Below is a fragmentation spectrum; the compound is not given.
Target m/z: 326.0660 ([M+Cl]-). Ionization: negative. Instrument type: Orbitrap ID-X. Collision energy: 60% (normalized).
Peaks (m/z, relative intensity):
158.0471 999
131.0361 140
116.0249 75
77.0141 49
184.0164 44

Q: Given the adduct [M+Cl]-, what is the neutral mass? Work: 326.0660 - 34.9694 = 291.0966 Da.
17 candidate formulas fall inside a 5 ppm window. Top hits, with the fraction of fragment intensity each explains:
C8H18FNO9 +0.1 ppm, 76%
C12H13N5O4 -0.5 ppm, 100%
C13H14FN5S +4.1 ppm, 97%
C9H14FN5O5 -4.5 ppm, 80%
Taking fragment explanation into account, C12H13N5O4 ranks highest (-0.5 ppm; RDBE 9).
Interpreting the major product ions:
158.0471 C7H4N5-, loss of C5H9ClO4
131.0361 C6H3N4-, loss of C6H10ClNO4
116.0249 C6H2N3-, loss of C6H11ClN2O4
Verdict: Toyocamycin, formula C12H13N5O4, SMILES N#Cc1cn(C2OC(CO)C(O)C2O)c2ncnc(N)c12.
Q: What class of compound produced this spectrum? Nucleosides, nucleotides, and analogues / Pyrrolopyrimidine nucleosides and nucleotides
